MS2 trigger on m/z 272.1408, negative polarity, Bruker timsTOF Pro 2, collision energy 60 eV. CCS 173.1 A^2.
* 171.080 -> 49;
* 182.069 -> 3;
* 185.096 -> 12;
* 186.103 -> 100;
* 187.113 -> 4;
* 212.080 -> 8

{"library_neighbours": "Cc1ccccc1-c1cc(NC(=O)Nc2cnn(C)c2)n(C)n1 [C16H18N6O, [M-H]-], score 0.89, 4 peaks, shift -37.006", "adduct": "[M-H]-", "neutral_mass": "273.1477", "formula": "C15H19N3O2", "fragments": "186.103 C11H12N3-", "groups": "amide; benzene ring; pyrazole", "smiles": "CCOCC(=O)Nc1cc(-c2cccc(C)c2C)n[nH]1", "name": "N-[3-(2,3-dimethylphenyl)-1H-pyrazol-5-yl]-2-ethoxyacetamide"}
